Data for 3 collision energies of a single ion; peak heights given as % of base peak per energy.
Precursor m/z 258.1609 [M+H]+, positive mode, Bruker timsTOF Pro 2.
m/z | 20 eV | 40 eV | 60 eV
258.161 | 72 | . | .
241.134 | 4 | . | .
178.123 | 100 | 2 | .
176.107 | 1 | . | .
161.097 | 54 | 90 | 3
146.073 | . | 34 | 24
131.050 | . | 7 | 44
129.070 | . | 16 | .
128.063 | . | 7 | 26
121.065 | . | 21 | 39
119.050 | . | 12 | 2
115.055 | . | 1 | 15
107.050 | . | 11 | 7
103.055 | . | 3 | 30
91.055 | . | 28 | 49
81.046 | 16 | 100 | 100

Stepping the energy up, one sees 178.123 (C11H16NO+) lose its lead to 81.046 (C4H5N2+).
{"fragments": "178.123 C11H16NO+; 161.097 C11H13O+; 131.050 C9H7O+; 129.070 C10H9+; 128.063 C10H8+; 121.065 C8H9O+; 119.050 C8H7O+; 115.055 C9H7+", "formula": "C15H19N3O", "smiles": "COc1cccc(C2CCCN2Cc2c[nH]cn2)c1"}
